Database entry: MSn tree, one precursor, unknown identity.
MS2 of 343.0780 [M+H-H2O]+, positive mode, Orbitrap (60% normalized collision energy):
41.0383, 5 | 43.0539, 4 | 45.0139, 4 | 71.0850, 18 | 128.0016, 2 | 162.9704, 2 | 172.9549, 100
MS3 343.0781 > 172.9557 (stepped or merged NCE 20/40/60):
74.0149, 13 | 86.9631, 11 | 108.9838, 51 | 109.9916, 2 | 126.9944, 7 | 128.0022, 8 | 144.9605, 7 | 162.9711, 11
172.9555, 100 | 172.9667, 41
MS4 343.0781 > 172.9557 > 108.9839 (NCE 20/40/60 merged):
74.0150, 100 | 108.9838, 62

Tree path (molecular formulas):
C14H18BCl2N2O3+ -(C7H15BN2O2)-> C7H3Cl2O+ -(CHClO)-> C6H2Cl+
Formula: C14H19BCl2N2O4
Smiles: CC(C)CC(NC(=O)CNC(=O)c1cc(Cl)ccc1Cl)B(O)O
Name: Ixazomib
